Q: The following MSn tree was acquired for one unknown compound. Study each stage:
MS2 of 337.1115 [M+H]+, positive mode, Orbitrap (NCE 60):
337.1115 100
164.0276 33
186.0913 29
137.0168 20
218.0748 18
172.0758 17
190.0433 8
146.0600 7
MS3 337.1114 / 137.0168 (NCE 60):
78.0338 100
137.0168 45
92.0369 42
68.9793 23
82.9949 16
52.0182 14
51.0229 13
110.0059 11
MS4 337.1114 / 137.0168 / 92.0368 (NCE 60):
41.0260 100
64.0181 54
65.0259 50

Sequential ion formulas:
C18H17N4OS+, minus C12H12N2O gives C6H5N2S+, minus CHS gives C5H4N2+
Formula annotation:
C18H16N4OS
Resolved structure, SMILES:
c1ccc2oc(C3CCCN(c4nc5cnccc5s4)C3)nc2c1
